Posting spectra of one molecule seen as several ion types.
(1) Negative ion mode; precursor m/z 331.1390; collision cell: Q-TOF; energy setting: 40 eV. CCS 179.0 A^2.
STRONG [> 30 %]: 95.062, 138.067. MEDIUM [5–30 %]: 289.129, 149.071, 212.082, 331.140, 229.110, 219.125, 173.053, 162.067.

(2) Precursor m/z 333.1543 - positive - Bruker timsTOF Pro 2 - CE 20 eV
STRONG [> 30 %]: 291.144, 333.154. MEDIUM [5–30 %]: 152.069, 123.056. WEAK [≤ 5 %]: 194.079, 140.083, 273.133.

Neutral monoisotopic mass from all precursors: 332.1463 from 331.1390 as [M-H]-, 332.1470 from 333.1543 as [M+H]+.
Give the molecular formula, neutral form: C14H19F3N4O2
Fragment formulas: from the [M+H]+ precursor, 291.144 C12H18F3N4O+, 194.079 C8H11F3NO+, 152.069 C6H9F3N+
Candidate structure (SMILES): CCc1cc(C(=O)NC2CCC(C(F)(F)F)N(C(C)=O)C2)[nH]n1
Any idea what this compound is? N-[1-acetyl-6-(trifluoromethyl)piperidin-3-yl]-3-ethyl-1H-pyrazole-5-carboxamide
